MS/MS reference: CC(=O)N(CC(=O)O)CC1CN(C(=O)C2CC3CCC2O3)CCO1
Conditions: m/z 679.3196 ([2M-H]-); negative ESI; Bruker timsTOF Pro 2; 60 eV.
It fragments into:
mz:72.044 int:7
mz:141.055 int:15
mz:173.093 int:2
mz:184.097 int:3
mz:297.146 int:100
mz:339.156 int:74
CCS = 263.7
